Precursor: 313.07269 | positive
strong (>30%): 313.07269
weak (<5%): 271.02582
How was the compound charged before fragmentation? [M+H]+
Neutral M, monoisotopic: 312.0657
Which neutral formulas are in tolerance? C13H11F3N4S (-0.8 ppm), C12H14Cl2N6 (-0.9 ppm), C11H13F4N2O2P (+1.1 ppm), C10H18ClN2O5P (+3.9 ppm), C8H15F3O9 (-4.5 ppm); 39 CHNOPSFCl formulas within 5 ppm
State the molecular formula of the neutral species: C13H11F3N4S
Connectivity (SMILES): c1ccc(C(F)(F)F)cc1-c1nnc2sc(CCC)nn12
Instrument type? Orbitrap ID-X
Which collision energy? 20% (normalized)
